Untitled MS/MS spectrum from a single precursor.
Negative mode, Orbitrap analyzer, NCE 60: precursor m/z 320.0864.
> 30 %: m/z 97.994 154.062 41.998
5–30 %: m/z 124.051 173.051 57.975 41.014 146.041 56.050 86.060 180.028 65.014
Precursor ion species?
[M-H]-
Give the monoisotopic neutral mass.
321.0947
Interpreted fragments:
97.994 C3H2N2S-, 86.060 C4H8NO-, 65.014 C3HN2-, 56.050 C3H6N-, 41.998 CNO-, 41.014 CHN2-
How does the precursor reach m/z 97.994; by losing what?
C12H13FNO2
Signature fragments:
41.998 = cyanate
What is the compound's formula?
C15H16FN3O2S
Sum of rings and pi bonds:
9
Does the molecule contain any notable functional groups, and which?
urea; benzene ring; morpholine; thiazole; aryl fluoride
Elucidated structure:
O=C(Nc1ncc(Cc2cccc(F)c2)s1)N1CCOCC1
